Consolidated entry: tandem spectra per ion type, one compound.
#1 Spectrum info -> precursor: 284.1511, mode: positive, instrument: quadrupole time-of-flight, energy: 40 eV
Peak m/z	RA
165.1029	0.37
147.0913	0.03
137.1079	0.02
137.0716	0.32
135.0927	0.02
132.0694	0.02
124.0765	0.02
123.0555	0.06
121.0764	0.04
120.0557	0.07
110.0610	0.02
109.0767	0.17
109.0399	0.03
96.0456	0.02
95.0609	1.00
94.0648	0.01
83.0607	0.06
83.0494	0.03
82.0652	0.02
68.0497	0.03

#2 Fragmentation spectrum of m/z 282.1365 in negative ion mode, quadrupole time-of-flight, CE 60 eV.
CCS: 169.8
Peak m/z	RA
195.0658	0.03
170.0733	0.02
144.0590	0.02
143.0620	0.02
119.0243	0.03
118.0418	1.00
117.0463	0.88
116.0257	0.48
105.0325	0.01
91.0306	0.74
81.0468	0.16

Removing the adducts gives 283.1438 from 284.1511 as [M+H]+; 283.1438 from 282.1365 as [M-H]-.
formula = C15H17N5O
fragments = from the [M-H]- precursor, 118.0418 C6H4N3-, 117.0463 C7H5N2-, 116.0257 C6H2N3-, 91.0306 C5H3N2-, 81.0468 C4H5N2-
smiles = Cn1cc(C2OCCCC2Nc2ccc(C#N)cn2)cn1
